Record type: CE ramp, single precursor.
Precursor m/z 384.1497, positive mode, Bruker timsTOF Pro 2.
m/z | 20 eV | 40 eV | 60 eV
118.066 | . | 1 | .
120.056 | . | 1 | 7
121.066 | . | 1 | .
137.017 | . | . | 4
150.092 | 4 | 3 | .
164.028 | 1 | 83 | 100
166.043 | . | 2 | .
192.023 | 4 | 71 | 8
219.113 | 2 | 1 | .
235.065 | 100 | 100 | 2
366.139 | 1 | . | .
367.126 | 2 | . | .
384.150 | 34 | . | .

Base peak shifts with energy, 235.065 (C10H11N4OS+) first, then 164.028 (C7H6N3S+) at the top of the ramp.
Question: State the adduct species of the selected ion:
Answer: [M+H]+
Question: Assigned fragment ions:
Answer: 235.065 C10H11N4OS+, 192.023 C8H6N3OS+, 164.028 C7H6N3S+
Question: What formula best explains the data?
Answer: C19H21N5O2S
Question: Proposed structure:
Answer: COc1ccccc1C1CNCCN1C(=O)c1cnc(-c2cnn(C)c2)s1
